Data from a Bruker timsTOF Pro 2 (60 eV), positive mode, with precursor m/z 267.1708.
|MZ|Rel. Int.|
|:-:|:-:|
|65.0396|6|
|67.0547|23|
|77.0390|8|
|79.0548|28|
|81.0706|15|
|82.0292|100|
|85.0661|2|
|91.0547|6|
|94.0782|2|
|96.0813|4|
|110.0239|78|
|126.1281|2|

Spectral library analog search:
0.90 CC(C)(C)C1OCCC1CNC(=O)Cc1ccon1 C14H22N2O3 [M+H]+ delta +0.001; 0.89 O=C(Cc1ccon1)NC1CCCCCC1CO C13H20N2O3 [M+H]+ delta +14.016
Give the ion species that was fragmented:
[M+H]+
Exact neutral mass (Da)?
266.1630
Formula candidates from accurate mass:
C14H22N2O3 (+1.8 ppm), C11H23FN2O4 (-2.5 ppm), C14H22F4 (-8.4 ppm); 12 CHNOPSFCl formulas within 10 ppm
Formula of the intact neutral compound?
C14H22N2O3
PRECURSOR_FORMULA:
C14H23N2O3+
Unsaturation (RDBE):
5
Which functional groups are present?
amide, methoxy, pyrrolidine
What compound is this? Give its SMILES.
CCCC1(COC)CCCN1C(=O)c1cc(C)no1
